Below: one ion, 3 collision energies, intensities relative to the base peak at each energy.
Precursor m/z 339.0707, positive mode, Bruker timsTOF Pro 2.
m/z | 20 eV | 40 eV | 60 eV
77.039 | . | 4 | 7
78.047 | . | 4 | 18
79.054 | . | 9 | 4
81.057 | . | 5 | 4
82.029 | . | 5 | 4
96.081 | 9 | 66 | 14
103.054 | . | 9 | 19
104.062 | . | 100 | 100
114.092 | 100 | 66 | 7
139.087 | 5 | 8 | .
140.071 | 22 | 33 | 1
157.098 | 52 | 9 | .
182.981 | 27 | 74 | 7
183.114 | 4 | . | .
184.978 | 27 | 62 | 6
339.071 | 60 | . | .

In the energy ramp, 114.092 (C6H12NO+) starts as the base peak and 104.062 (C8H8+) ends as it.
- Adduct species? [M+H]+
- State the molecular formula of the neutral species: C15H19BrN2O2
- Predicted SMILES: CC(NC(=O)N1CC2CCC(C1)O2)c1ccc(Br)cc1
- Best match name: N-[(1R)-1-(4-bromophenyl)ethyl]-8-oxa-3-azabicyclo[3.2.1]octane-3-carboxamide
